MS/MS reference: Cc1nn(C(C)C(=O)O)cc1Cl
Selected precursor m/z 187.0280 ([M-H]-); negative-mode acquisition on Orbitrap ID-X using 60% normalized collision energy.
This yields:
mz	73.980	93.034	115.006
Rel. Int.	9	73	100
assignment	-	-	C4H4ClN2-
